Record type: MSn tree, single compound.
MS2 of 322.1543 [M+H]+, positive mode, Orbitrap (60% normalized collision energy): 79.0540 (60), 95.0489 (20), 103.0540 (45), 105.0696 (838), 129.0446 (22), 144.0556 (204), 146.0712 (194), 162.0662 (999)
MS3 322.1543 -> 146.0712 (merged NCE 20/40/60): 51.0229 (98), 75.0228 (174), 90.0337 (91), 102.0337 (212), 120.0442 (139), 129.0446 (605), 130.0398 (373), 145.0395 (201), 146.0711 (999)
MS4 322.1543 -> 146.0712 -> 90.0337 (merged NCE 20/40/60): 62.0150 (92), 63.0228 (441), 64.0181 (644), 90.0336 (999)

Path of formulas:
C19H20N3O2+ -(C11H12O2)-> C8H8N3+ -(C2H4N2)-> C6H4N+
1. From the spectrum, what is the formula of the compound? C19H19N3O2
2. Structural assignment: CCOC(=O)c1nc(NC(C)c2ccccc2)c2ccccc2n1
